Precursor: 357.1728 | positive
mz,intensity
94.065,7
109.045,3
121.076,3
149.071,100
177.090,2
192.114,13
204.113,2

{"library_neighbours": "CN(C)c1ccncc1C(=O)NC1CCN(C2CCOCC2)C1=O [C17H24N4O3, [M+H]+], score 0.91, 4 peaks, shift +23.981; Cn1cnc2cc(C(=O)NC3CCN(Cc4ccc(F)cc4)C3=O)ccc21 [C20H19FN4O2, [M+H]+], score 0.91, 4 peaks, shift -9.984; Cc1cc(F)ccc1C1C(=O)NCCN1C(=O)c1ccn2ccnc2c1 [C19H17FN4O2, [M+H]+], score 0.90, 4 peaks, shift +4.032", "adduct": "[M+H]+", "candidate_formulas": "C19H21FN4O2 (+1.9 ppm), C17H26FN2O3P (-2.8 ppm), C14H19F3N8 (-8.3 ppm), C17H20F4N4 (+8.7 ppm); 63 CHNOPSFCl formulas within 10 ppm", "formula": "C19H21FN4O2", "fragments": "192.114 C10H14N3O+, 149.071 C8H9N2O+, 121.076 C7H9N2+", "groups": "amide, lactam, benzene ring, pyridine, aryl fluoride", "name": "6-(dimethylamino)-N-{1-[(4-fluorophenyl)methyl]-2-oxopyrrolidin-3-yl}pyridine-3-carboxamide", "smiles": "N(C(=O)c1ccc(N(C)C)nc1)C1CCN(Cc2ccc(F)cc2)C1=O", "instrument": "Bruker timsTOF Pro 2", "collision_energy": "40 eV", "ccs": "197.7"}
